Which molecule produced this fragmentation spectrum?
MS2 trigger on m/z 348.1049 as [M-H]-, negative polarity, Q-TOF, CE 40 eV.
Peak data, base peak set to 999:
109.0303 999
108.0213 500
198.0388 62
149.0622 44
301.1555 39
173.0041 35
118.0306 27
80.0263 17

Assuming [M-H]-, subtracting the adduct gives 348.1049 + 1.0073 = 349.1122 Da for the neutral.
For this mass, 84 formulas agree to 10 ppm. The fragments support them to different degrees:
C8H15F4N7O4 0.0 ppm, 98%
C12H19N3O9 +0.1 ppm, 98%
C14H16FN7OS +0.2 ppm, 98%
C18H17F2NO4 -1.1 ppm, 98%
C11H14F3N7O3 +3.3 ppm, 98%
Product-ion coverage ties C18H17F2NO4 with C12H19N3O9; formula assigned as C18H17F2NO4 (-1.1 ppm, RDBE 10).
Major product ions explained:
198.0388 C9H6F2NO2-, loss of C9H10O2
108.0213 C6H4O2-, loss of C12H12F2NO2
These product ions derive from CC1Oc2ccccc2OC1C(=O)NCc1ccc(OC(F)F)cc1, molecular formula C18H17F2NO4.
